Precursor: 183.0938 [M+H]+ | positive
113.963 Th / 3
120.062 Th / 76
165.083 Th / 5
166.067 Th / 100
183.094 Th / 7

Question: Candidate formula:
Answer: C6H12F2N2O2
Question: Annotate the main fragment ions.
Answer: 166.067 C6H10F2NO2+, 165.083 C6H11F2N2O+, 120.062 C5H8F2N+
Question: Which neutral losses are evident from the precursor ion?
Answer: H3N (ammonia) to 166.067, H2O (water) to 165.083
Question: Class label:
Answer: Organic acids and derivatives > Carboxylic acids and derivatives > Amino acids, peptides, and analogues
Question: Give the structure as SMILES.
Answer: NCCCC(N)(C(=O)O)C(F)F
Question: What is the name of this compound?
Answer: Eflornithine
Question: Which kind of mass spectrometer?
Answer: Orbitrap ID-X
Question: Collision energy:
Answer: NCE 20%
